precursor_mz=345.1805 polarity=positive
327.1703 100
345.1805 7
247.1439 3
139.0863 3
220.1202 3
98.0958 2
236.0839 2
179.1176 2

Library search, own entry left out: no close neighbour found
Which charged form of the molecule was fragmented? [M+H]+
So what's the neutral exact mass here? 344.1736
Top-ranked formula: C19H24N2O4
Give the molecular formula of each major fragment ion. 327.1703 C19H23N2O3+, 247.1439 C14H19N2O2+
DBE: 9
Q: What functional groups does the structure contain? amide, alcohol, tertiary amine, benzene ring, piperazine, furan
Candidate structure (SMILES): Cc1ccccc1OCC(=O)N1CCN(CC(O)c2ccco2)CC1
Instrument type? Orbitrap ID-X
Energy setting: NCE 20%
